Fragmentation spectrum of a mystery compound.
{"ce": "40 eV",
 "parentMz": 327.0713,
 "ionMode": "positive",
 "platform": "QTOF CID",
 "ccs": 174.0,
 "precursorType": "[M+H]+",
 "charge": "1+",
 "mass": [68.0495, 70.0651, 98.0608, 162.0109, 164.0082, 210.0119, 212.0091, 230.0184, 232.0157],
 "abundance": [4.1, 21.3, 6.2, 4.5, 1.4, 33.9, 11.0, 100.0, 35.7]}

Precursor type [M+H]+; M(neutral) = 327.0713 - 1.0073 = 326.0640 Da.
Mass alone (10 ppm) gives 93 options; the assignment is C15H13ClF2N2O2, error +2.0 ppm, RDBE 9.
Candidate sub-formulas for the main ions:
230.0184 C10H7ClF2NO+, loss of C5H7NO
210.0119 C10H6ClFNO+, loss of C5H8FNO
162.0109 C9H5ClN+, loss of C6H9F2NO2
98.0608 C5H8NO+, loss of C10H6ClF2NO
70.0651 C4H8N+, loss of C11H6ClF2NO2
68.0495 C4H6N+, loss of C11H8ClF2NO2
Output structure O=C(COc1cc(C(F)F)nc2ccc(Cl)cc12)NC1CC1, formula C15H13ClF2N2O2.
